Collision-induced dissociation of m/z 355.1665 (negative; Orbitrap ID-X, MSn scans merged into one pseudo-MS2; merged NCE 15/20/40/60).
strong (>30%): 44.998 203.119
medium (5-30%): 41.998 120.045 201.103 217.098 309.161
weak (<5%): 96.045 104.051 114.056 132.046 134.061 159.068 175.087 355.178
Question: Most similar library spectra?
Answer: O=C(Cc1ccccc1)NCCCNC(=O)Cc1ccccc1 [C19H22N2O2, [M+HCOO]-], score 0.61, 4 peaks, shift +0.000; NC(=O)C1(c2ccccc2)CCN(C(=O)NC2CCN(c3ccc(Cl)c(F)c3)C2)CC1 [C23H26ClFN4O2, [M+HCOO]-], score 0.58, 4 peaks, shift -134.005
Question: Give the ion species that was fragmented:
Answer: [M+HCOO]-
Question: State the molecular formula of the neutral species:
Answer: C19H22N2O2
Question: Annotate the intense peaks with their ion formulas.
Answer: 309.161 C19H21N2O2-; 217.098 C12H13N2O2-; 203.119 C12H15N2O-; 201.103 C12H13N2O-; 175.087 C10H11N2O-; 104.051 C7H6N-; 41.998 CNO-
Question: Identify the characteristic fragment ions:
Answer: 41.998 = cyanate
Question: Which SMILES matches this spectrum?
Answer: O=C(NC(c1ccccc1)C(O)c1ccccc1)C1CCCN1
